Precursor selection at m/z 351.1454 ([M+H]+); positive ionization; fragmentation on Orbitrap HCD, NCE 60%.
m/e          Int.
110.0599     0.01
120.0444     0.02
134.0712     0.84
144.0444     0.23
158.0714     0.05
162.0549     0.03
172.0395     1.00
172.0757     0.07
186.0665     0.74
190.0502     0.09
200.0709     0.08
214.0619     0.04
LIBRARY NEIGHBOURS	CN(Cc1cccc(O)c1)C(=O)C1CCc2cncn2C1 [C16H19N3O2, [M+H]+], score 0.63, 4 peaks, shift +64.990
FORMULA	C19H18N4O3
FRAGMENTS	190.0502 C10H8NO3+; 186.0665 C10H8N3O+; 172.0395 C10H6NO2+; 144.0444 C9H6NO+; 134.0712 C7H8N3+
SMILES	CCOc1ccccc1NC(=O)C1CC(=O)n2c(nc3ccccc32)N1
